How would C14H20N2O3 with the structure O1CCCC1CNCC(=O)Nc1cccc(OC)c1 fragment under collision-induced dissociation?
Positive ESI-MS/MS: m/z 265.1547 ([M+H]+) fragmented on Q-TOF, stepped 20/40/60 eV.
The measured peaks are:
67.055 2 C5H7+
70.065 34 C4H8N+
80.050 2 C5H6N+
83.049 4 C5H7O+
85.065 6 C5H9O+
96.081 4 C6H10N+
114.092 100 C6H12NO+
124.076 4 C7H10NO+
265.156 10 C14H21N2O3+
CCS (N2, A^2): 167.5
